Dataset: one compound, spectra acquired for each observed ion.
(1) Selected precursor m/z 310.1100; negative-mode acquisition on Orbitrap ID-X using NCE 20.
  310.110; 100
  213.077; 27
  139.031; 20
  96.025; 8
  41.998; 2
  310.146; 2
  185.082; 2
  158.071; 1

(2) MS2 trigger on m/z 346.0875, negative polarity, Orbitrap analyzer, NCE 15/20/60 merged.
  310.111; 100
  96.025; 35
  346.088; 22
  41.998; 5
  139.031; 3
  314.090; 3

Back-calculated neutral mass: 311.1173 from 310.1100 as [M-H]-; 311.1181 from 346.0875 as [M+Cl]-.
formula: C16H14FN5O
fragments: from the [M-H]- precursor, 213.077 C11H9N4O-, 139.031 C9H3N2-, 96.025 C5H3FN-
smiles: Fc1cncc(C(=O)NCc2cccnc2-c2cnn(C)c2)c1
